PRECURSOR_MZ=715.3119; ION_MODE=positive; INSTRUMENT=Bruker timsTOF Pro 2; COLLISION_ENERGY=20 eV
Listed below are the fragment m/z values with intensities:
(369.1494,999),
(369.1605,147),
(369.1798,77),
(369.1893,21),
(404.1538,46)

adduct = [2M+Na]+
formula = C18H20F2N4O
precursor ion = C36H40F4N8NaO2+
fragments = 369.1494 C18H20F2N4NaO+
